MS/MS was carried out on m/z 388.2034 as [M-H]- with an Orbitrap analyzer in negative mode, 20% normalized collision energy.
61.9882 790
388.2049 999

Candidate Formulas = C24H27N3O2 (+0.9 ppm), C16H28F5N3O2 (+1.3 ppm), C19H30F3N3S (-1.5 ppm), C18H29F2N3O4 (-5.0 ppm); 32 CHNOPSFCl formulas within 5 ppm
Formula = C24H27N3O2
